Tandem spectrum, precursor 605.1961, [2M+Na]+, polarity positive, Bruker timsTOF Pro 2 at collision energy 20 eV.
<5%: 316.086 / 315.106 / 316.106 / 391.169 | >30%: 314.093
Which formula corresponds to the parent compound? C14H17N3O2S
Which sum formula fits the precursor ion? C28H34N6NaO4S2+
Which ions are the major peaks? 314.093 C14H17N3NaO2S+
